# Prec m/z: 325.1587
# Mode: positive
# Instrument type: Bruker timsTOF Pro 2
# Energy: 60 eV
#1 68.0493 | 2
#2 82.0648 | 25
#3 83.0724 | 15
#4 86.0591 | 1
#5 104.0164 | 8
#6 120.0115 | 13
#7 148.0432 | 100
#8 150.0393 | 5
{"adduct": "[M+H]+", "formula": "C16H24N2O3S", "smiles": "Cc1cccc(C(C)C)c1NC(=O)CN1CCS(=O)(=O)CC1", "name": "2-(1,1-dioxo-1lambda6-thiomorpholin-4-yl)-N-[2-methyl-6-(propan-2-yl)phenyl]acetamide"}
